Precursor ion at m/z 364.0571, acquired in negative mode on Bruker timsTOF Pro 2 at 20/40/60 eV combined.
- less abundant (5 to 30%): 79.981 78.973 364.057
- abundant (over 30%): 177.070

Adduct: [M-H]-
Neutral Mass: 365.0635
Formula: C13H20ClN3O3S2
Smiles: NS(=O)(=O)CC1CCN(C(=O)NCCc2ccc(Cl)s2)CC1
Name: N-[2-(5-chlorothiophen-2-yl)ethyl]-4-(sulfamoylmethyl)piperidine-1-carboxamide
